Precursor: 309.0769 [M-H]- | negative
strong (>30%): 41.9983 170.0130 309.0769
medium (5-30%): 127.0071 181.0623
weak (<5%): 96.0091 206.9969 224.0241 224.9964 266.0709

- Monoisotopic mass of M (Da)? 310.0833
- Candidate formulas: C6H14F4N6O2S (+2.2 ppm), C13H15ClN4O3 (+2.9 ppm), C19H15FOS (+4.6 ppm); 31 CHNOPSFCl formulas within 5 ppm
- Elemental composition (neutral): C13H15ClN4O3
- Elucidated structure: CC(C)N1C(=O)CC(NC(=O)Nc2cncc(Cl)c2)C1=O
- Instrument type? Orbitrap ID-X
- CE: NCE 15
